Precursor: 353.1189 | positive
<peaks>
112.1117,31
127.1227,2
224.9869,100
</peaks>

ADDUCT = [M+H]+
NEUTRAL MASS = 352.1109
FORMULA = C18H22Cl2N2O
PRECURSOR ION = C18H23Cl2N2O+
SMILES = CCN1CCCC1CNCc1ccc(-c2cc(Cl)ccc2Cl)o1
INSTRUMENT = Orbitrap ID-X
COLLISION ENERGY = 30% (normalized)
